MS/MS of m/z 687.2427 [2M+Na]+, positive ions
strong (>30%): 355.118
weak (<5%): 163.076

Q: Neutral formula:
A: C19H16N4O2
Q: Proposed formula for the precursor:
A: C38H32N8NaO4+
Q: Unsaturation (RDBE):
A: 14
Q: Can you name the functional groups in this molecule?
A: amide; benzene ring; pyridine; indole; pyrimidine
Q: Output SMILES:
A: CCn1ccc2cc(NC(=O)c3cnc4ccccn4c3=O)ccc21
Q: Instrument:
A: Bruker timsTOF Pro 2
Q: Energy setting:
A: stepped 20/40/60 eV
Q: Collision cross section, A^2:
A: 257.0
